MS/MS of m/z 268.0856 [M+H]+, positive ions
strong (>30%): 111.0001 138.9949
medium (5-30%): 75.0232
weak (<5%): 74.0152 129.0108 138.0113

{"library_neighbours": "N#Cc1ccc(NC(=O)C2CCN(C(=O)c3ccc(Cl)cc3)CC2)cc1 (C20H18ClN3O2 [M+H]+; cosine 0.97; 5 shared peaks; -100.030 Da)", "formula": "C12H14ClN3O2", "smiles": "CC(CO)N(C)c1nnc(-c2cccc(Cl)c2)o1", "instrument": "Bruker timsTOF Pro 2", "collision_energy": "40 eV"}
